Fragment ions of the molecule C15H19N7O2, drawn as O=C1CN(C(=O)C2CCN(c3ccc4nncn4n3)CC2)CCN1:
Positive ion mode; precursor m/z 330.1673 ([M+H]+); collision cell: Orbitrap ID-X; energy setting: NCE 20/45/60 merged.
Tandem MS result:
strong (>30%): 82.0650 [C5H8N+] 148.0617 [C6H6N5+] 202.1087 [C10H12N5+] 330.1670 [C15H20N7O2+]
medium (5-30%): 55.0541 [C4H7+] 99.0551 [C4H7N2O+] 121.0507 [C5H5N4+] 174.0775 [C8H8N5+] 230.1038 [C11H12N5O+]
weak (<5%): 67.0541 [C5H7+] 80.0493 [C5H6N+] 85.0759 [C4H9N2+] 101.0709 [C4H9N2O+] 120.0806 [C8H10N+] 165.0543 212.0932 [C11H10N5+]
